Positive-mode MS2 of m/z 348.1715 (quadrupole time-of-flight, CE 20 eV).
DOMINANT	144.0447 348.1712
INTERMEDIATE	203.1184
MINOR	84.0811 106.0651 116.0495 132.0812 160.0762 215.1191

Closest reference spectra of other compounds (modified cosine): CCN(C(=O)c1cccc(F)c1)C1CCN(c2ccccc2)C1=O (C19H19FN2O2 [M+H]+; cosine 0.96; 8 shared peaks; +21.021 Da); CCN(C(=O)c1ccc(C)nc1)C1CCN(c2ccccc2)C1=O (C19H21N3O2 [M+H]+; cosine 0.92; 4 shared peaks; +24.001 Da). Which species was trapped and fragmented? [M+H]+. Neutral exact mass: 347.1634. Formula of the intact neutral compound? C21H21N3O2. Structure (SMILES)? CCN(C(=O)c1cccc(CC#N)c1)C1CCN(c2ccccc2)C1=O.
